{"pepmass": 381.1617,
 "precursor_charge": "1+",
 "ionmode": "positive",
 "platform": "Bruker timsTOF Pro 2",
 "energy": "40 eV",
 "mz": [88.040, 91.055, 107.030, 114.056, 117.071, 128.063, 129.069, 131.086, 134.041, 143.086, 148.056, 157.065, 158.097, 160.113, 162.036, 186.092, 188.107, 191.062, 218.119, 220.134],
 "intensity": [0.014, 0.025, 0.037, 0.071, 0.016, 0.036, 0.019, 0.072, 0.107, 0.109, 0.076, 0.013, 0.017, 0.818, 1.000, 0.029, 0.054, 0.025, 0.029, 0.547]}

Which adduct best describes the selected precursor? [M+H]+
Candidate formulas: C22H21FN2O3 (+2.1 ppm), C19H28ClF3S (-2.1 ppm), C20H20F4N2O (+8.5 ppm); 104 CHNOPSFCl formulas within 10 ppm
Candidate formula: C22H21FN2O3
What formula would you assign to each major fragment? 220.134 C13H18NO2+, 188.107 C12H14NO+, 162.036 C9H5FNO+, 134.041 C8H5FN+, 128.063 C10H8+
Which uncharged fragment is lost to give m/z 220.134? C9H4FNO
Elucidated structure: COC(=O)C1(c2ccccc2)CCN(C(=O)c2cc3c(F)cccc3[nH]2)CC1
Identity: methyl 1-(4-fluoro-1H-indole-2-carbonyl)-4-phenylpiperidine-4-carboxylate
